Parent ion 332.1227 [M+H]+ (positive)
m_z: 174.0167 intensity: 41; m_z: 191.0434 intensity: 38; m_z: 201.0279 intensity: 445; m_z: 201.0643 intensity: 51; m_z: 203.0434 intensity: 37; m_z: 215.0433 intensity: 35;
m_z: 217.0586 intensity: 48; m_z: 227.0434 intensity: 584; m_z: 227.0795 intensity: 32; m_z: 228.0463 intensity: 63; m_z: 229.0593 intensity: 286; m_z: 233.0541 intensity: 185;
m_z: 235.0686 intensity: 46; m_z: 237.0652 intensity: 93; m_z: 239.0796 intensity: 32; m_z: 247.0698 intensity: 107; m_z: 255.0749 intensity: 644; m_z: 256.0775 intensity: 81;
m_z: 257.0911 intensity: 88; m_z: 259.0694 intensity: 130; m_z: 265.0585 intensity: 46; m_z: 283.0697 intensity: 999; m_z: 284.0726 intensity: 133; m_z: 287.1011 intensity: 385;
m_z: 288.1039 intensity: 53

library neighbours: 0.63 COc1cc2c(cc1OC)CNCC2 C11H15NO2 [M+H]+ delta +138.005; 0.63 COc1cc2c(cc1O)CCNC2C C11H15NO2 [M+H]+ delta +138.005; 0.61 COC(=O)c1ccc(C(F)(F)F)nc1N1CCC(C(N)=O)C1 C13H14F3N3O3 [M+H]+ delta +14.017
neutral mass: 331.1144
formula: C14H16F3N3O3
smiles: COC(=O)c1ccc(C(F)(F)F)nc1N1CCCC(C(N)=O)C1
instrument: Bruker timsTOF Pro 2
collision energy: 40 eV
ccs: 168.6
